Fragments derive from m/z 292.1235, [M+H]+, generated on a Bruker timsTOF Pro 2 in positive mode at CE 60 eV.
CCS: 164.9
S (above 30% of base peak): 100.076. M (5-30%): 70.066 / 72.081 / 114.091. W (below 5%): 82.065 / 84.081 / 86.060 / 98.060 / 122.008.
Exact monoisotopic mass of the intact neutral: 291.1154. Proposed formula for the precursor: C13H18N5OS+. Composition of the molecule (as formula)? C13H17N5OS. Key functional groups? tertiary amine; thioether; benzene ring; morpholine. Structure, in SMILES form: c1ccc(-n2nnnc2SCCN2CCOCC2)cc1.
